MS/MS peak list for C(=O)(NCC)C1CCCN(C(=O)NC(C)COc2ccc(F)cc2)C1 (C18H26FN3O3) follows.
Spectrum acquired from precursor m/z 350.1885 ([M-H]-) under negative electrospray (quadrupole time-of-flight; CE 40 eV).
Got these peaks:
#MZ | rel_int
111.025 | 100
155.117 | 10
112.033 | 3
86.061 | 2
